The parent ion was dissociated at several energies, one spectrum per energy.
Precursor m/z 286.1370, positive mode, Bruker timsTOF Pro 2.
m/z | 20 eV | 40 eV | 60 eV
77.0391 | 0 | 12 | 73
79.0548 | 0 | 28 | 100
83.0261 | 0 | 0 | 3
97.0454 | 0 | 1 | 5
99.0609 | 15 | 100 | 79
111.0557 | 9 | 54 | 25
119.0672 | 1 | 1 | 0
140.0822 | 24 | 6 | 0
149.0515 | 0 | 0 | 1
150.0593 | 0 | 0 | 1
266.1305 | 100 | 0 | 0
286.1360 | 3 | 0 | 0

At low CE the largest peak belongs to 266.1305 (C13H17FN3O2+); by high CE, 79.0548 (C6H7+) is largest.
ADDUCT	[M+H]+
FRAGMENTS	266.1305 C13H17FN3O2+, 140.0822 C6H10N3O+, 111.0557 C5H7N2O+, 99.0609 C6H8F+, 79.0548 C6H7+, 77.0391 C6H5+
FORMULA	C13H17F2N3O2
SMILES	Cc1noc(C2CN(C(=O)C3CCCC(F)(F)C3)C2)n1
